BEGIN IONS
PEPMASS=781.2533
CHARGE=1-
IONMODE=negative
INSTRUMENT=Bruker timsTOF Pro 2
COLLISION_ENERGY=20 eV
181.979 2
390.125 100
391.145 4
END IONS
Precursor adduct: [2M-H]-
Identify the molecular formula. C17H21N5O4S
PRECURSOR_FORMULA: C34H41N10O8S2-
